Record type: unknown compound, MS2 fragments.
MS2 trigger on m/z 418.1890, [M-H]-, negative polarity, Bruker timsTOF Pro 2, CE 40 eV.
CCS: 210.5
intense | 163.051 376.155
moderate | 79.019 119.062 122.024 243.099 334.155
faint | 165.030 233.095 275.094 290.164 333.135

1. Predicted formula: C23H25N5O3
2. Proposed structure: CC(C)(C)c1cc(NC(=O)c2c(C)oc3ncn(C)c(=O)c23)n(Cc2ccccc2)n1
